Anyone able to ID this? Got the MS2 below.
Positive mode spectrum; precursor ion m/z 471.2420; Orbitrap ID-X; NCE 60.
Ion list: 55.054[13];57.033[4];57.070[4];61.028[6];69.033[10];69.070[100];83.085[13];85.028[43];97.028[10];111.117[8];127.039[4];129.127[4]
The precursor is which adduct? [M+H]+
If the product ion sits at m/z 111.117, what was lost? C12H24O12
Best-fit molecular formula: C20H38O12
Based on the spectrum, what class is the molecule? Fatty Acyls / Fatty acyl glycosides
Functional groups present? alcohol, glycoside
Please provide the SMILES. O1C(CO)C(O)C(O)C(OC2OC(CO)C(O)C(O)C2O)C1OCCC(O)CCC(C)C
